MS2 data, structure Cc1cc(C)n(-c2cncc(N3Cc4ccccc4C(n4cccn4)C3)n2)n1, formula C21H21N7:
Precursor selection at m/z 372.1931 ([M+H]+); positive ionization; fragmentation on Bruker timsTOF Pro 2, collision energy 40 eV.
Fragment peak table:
msms = {95.0611: 0.06, 105.0706: 0.06, 115.0550: 0.12, 130.0659: 0.12, 131.0728: 0.06, 136.0877: 0.05, 142.0660: 0.09, 148.0847: 0.10, 175.0983: 0.07, 181.0767: 0.10, 207.0790: 0.04, 208.0876: 0.30, 263.1297: 0.06, 302.1408: 0.10, 304.1566: 1.00}
CCS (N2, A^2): 183.1
